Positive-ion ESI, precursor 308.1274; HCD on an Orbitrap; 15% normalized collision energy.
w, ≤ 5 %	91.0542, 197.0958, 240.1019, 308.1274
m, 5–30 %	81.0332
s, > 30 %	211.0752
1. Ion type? [M+H]+
2. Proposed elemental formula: C19H17NO3
3. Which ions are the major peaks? 240.1019 C15H14NO2+; 211.0752 C14H11O2+; 91.0542 C7H7+; 81.0332 C5H5O+
4. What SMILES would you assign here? c1(COc2cccc(C(=O)NCc3ccco3)c2)ccccc1
